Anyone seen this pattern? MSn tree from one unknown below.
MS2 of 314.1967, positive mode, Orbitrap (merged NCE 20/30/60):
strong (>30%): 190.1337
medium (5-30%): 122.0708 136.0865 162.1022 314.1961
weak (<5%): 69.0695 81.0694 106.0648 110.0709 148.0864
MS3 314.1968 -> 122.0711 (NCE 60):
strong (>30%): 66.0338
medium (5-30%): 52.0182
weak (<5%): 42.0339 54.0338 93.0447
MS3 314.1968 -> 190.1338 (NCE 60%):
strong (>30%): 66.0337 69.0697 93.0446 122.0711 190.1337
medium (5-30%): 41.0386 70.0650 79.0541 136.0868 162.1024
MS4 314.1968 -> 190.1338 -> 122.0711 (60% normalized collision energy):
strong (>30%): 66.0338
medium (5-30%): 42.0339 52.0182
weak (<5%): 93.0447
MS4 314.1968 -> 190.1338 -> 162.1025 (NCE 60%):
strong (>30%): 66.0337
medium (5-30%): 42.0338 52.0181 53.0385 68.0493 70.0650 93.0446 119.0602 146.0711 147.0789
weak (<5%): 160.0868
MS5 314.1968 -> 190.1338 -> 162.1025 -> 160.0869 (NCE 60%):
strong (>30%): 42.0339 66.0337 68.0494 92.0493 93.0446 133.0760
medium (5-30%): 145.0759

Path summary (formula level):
C17H24N5O+ -(C11H16N2O)-> C6H8N3+
C17H24N5O+ -(C6H8N2O)-> C11H16N3+ -(C5H8)-> C6H8N3+
C17H24N5O+ -(C6H8N2O)-> C11H16N3+ -(C2H4)-> C9H12N3+ -(H2)-> C9H10N3+
Question: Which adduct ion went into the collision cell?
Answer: [M+H]+
Question: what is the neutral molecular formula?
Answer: C17H23N5O
Question: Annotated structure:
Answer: Cc1cc(N2CCC(COc3ncnc(C)c3C)CC2)ncn1
